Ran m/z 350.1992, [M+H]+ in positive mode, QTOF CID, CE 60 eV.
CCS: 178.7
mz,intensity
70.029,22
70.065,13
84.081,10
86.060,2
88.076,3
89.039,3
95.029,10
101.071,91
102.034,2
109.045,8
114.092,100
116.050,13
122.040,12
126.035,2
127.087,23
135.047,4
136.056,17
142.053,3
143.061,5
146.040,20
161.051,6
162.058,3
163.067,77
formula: C17H24FN5O2
groups: tertiary amine; aniline nitrogen; nitrile; urea; benzene ring; morpholine; aryl fluoride
smiles: CN(CCN1CCOCC1)C(=O)NCCNc1cccc(F)c1C#N
name: 1-{2-[(2-cyano-3-fluorophenyl)amino]ethyl}-3-methyl-3-[2-(morpholin-4-yl)ethyl]urea
